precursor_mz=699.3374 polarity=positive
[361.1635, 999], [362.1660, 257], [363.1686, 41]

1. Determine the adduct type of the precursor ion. [2M+Na]+
2. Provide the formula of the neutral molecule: C19H22N4O2
3. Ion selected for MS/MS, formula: C38H44N8NaO4+
4. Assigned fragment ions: 361.1635 C19H22N4NaO2+
5. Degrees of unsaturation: 11
6. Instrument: Bruker timsTOF Pro 2
7. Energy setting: 20/40/60 eV combined
8. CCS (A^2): 252.8
